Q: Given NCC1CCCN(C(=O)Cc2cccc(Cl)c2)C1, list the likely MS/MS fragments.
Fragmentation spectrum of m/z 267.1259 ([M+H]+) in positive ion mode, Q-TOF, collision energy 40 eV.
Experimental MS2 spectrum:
strong (>30%): 125.0155 98.0964
medium (5-30%): 115.1230
weak (<5%): 89.0387 70.0652 69.0698
Ion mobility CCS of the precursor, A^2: 159.8
